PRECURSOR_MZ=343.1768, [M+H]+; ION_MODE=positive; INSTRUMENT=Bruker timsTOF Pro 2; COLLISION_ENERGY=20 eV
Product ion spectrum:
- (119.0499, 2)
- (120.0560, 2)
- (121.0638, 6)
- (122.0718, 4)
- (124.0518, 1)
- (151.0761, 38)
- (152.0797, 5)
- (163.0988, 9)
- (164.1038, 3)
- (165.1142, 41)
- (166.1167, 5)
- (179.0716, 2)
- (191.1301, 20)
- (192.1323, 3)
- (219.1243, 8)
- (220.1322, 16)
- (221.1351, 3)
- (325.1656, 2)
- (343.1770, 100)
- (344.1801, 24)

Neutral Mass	342.1692
Precursor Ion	C18H23N4O3+
Fragments	220.1322 C13H18NO2+, 219.1243 C11H15N4O+, 191.1301 C10H15N4+, 165.1142 C8H13N4+, 163.0988 C8H11N4+, 151.0761 C9H11O2+, 122.0718 C6H8N3+, 121.0638 C8H9O+
Formula	C18H22N4O3
Rdbe	10
Groups	amide; methoxy; aniline nitrogen; benzene ring; piperazine
Smiles	COc1ccc(OC(C)C(=O)N2CCN(c3cnccn3)CC2)cc1
